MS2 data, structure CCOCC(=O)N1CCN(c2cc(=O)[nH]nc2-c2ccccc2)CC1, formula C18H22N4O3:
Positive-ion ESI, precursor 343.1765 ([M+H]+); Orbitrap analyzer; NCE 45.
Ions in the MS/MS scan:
strong (>30%): 58.0652 [C3H8N+] 59.0491 [C3H7O+] 72.0807 [C4H10N+] 121.0288 214.0986 [C12H12N3O+] 257.1409 [C14H17N4O+] 315.1467 [C16H19N4O3+] 343.1777 [C18H23N4O3+]
medium (5-30%): 70.0652 [C4H8N+] 98.0840 [C5H10N2+] 105.0700 145.1019 156.1025 [C8H14NO2+] 199.0753 212.0832 226.0990 [C13H12N3O+] 254.1175 269.1417 [C15H17N4O+] 285.1716 [C16H21N4O+]
